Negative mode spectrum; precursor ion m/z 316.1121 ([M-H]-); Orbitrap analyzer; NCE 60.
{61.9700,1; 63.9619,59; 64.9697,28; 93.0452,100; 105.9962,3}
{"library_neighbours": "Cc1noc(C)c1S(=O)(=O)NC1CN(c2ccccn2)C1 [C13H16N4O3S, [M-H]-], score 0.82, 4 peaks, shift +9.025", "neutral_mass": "317.1198", "formula": "C16H19N3O2S", "rdbe": "9", "smiles": "O=S(=O)(CCc1ccccc1)NC1CN(c2ccccn2)C1"}
